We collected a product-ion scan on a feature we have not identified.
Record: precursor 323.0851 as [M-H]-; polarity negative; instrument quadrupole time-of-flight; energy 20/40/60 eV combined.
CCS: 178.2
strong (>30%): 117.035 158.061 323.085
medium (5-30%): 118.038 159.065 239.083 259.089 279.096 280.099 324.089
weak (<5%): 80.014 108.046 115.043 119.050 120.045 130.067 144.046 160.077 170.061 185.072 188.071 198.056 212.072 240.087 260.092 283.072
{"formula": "C15H14F2N2O4", "rdbe": "9", "name": "4,4-difluoro-2-[(4-methyl-2-phenyl-1,3-oxazol-5-yl)formamido]butanoic acid", "smiles": "Cc1nc(-c2ccccc2)oc1C(=O)NC(CC(F)F)C(=O)O"}
